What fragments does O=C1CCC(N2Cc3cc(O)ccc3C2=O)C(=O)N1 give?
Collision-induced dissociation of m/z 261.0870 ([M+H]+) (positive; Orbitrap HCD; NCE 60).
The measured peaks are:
mz_values: [188.071, 160.076, 150.055, 132.045, 105.034, 84.044]
intensity_values: [0.29, 0.16, 1.00, 0.12, 0.05, 0.12]
ion: ["C11H10NO2+", "C10H10NO+", "C8H8NO2+", "C8H6NO+", "C7H5O+", "C4H6NO+"]
